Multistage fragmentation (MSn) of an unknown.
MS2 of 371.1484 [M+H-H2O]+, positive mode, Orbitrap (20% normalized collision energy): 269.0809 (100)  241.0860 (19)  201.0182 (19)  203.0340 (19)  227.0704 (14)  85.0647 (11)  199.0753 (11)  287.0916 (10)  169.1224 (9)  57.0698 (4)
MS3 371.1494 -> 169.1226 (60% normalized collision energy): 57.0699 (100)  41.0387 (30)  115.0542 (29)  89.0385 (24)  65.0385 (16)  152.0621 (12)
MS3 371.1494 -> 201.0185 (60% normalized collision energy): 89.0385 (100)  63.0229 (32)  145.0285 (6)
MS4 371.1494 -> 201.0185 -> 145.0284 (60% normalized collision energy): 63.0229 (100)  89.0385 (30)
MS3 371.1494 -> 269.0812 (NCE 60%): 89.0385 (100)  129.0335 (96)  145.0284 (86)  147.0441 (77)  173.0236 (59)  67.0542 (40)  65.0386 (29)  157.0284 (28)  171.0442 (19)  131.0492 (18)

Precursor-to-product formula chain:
C21H23O6+ -(C11H6O4)-> C10H17O2+
C21H23O6+ -(C10H18O2)-> C11H5O4+ -(C2O2)-> C9H5O2+
C21H23O6+ -(C5H10O2)-> C16H13O4+
Formula	C21H24O7
Smiles	c1c2ccoc2c(OCC(OC(=O)CC(C)C)C(C)(C)O)c2oc(=O)ccc12
Name	Heraclenol 2'-O-isovalerate
